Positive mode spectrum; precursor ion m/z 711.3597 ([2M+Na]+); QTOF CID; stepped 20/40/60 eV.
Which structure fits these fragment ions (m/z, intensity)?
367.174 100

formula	C18H24N4O3
rdbe	9
